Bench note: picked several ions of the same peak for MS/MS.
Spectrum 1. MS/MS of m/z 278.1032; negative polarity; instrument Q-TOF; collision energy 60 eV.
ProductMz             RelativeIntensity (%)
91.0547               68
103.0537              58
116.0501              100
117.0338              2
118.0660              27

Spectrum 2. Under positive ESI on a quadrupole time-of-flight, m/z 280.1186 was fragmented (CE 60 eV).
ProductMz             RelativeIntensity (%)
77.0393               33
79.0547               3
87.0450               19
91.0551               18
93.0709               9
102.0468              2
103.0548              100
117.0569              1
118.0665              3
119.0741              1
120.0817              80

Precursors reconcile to 279.1105 from 278.1032 as [M-H]-, 279.1113 from 280.1186 as [M+H]+.
Identify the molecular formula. C14H17NO5
Major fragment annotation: from the [M-H]- precursor, 118.0660 C8H8N-, 116.0501 C8H6N-, 103.0537 C8H7-, 91.0547 C7H7-
Can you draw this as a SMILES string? O=C(O)C(Cc1ccccc1)NC(=O)C1COCCO1
